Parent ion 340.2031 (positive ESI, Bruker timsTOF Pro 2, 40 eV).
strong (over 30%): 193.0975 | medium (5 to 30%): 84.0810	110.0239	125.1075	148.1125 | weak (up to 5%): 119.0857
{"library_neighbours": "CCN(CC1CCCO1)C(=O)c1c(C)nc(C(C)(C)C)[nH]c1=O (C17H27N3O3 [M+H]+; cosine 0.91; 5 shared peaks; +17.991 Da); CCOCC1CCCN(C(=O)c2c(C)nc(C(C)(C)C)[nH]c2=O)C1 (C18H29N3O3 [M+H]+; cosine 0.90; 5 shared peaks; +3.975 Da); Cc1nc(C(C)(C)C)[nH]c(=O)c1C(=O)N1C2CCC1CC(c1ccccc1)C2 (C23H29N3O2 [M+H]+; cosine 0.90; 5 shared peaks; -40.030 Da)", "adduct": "[M+H]+", "candidate_formulas": "C14H31Cl2N5 (+0.5 ppm), C20H25N3O2 (+3.4 ppm), C16H31ClFNO3 (-5.4 ppm), C13H30FN5S2 (+9.3 ppm), C14H30FN3O3S (-9.9 ppm); 28 CHNOPSFCl formulas within 10 ppm", "formula": "C20H25N3O2", "smiles": "Cc1nc(C(C)(C)C)[nH]c(=O)c1C(=O)N1CCc2ccccc2CC1"}
